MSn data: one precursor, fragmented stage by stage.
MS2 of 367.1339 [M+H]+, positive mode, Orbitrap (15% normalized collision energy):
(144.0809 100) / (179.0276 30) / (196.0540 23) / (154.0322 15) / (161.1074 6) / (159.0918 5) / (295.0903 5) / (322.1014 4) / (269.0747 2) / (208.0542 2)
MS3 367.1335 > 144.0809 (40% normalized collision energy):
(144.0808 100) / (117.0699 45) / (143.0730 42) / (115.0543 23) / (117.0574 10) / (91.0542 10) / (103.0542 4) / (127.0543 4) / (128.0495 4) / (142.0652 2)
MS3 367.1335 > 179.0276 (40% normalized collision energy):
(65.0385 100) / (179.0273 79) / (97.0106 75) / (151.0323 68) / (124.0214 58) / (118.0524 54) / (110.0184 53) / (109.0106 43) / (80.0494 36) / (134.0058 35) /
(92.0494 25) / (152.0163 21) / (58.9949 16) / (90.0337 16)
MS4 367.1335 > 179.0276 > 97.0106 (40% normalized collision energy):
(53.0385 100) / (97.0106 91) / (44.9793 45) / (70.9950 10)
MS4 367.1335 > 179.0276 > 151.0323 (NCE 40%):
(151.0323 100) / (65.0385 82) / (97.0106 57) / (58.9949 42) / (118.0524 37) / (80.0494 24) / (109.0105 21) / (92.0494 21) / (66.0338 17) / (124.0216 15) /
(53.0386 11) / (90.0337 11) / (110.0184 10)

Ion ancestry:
C18H19N6OS+ -(C8H9N5OS)-> C10H10N+
Molecular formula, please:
C18H18N6OS
Based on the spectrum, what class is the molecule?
Indoles
Candidate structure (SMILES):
Cc1sc(-n2cnnn2)c(C(=O)NCCc2c[nH]c3ccccc23)c1C
